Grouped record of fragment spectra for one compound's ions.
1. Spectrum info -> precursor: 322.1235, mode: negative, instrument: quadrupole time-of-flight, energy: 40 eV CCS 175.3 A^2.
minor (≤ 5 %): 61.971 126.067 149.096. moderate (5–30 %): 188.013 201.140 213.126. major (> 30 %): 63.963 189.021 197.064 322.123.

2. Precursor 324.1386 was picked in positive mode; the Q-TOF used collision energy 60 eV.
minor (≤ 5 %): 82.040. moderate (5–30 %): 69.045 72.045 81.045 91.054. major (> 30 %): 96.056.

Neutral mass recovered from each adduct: 323.1308 from 322.1235 as [M-H]-, 323.1313 from 324.1386 as [M+H]+.
Top-ranked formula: C15H21N3O3S
Fragmentation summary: from the [M-H]- precursor, 197.064 C10H13O2S-; 189.021 C5H7N3O3S-; 188.013 C5H6N3O3S-; 126.067 C5H8N3O-; 63.963 O2S-
SMILES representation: c1nn(CCO)cc1NS(=O)(=O)c1ccccc1C(C)(C)C
Molecule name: 2-tert-butyl-N-[1-(2-hydroxyethyl)-1H-pyrazol-4-yl]benzene-1-sulfonamide
